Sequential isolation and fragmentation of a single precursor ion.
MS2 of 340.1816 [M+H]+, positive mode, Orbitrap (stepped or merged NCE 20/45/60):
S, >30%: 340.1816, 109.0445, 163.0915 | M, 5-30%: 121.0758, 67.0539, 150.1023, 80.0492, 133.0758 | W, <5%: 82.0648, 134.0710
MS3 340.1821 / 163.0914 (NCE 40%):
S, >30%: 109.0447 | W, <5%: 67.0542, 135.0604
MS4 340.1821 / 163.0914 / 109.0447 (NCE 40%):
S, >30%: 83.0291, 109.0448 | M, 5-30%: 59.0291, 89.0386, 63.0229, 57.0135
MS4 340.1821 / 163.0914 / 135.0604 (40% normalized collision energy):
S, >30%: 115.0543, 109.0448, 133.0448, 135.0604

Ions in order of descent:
C20H23FN3O+, minus C9H11N3O gives C11H12F+, minus C4H6 gives C7H6F+
C20H23FN3O+, minus C9H11N3O gives C11H12F+, minus C2H4 gives C9H8F+
- Provide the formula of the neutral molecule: C20H22FN3O
- Suggested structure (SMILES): Cc1ncc2c(n1)CCN(C(=O)C1(c3cccc(F)c3)CCCC1)C2
